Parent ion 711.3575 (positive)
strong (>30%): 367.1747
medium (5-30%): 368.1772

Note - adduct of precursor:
[2M+Na]+
Q: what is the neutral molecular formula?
C18H24N4O3
Precursor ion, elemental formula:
C36H48N8NaO6+
Instrument:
Bruker timsTOF Pro 2
Which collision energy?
60 eV
CCS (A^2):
259.2
